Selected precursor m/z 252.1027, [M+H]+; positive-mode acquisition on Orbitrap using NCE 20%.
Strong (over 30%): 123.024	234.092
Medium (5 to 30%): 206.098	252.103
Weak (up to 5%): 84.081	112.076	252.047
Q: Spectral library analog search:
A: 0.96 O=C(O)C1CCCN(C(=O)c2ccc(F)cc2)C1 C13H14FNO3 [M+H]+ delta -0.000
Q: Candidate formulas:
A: C11H16F3NS (-0.5 ppm), C13H14FNO3 (-1.4 ppm), C8H15ClFN5O (+2.0 ppm), C6H14FN7OS (-4.1 ppm), C6H11F2N7O2 (+4.8 ppm); 10 CHNOPSFCl formulas within 5 ppm
Q: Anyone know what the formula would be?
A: C13H14FNO3
Q: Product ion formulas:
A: 234.092 C13H13FNO2+, 206.098 C12H13FNO+, 123.024 C7H4FO+, 112.076 C6H10NO+
Q: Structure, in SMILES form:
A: O=C(O)C1CCCN(C(=O)c2ccccc2F)C1
